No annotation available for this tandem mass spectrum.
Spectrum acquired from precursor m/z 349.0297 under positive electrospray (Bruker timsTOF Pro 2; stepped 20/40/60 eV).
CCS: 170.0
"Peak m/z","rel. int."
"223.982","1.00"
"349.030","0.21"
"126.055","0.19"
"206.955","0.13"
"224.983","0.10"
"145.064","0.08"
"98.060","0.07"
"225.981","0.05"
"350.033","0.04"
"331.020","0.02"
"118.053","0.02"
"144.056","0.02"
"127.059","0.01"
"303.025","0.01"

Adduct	[M+H]+
Formula	C14H13BrN4O2
Smiles	O=C1CC(C(=O)Nc2ccc3cc(Br)cnc3n2)CCN1
Name	N-(6-bromo-1,8-naphthyridin-2-yl)-2-oxopiperidine-4-carboxamide
